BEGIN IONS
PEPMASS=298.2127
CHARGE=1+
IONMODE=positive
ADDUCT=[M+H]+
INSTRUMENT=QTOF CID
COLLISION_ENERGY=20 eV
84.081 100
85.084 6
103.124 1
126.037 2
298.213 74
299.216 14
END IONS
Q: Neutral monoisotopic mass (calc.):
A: 297.2052
Q: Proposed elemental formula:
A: C15H27N3O3
Q: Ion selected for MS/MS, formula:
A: C15H28N3O3+
Q: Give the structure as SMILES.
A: COC(=O)CCCN1CCN(C(=O)C2CCCN2C)CC1
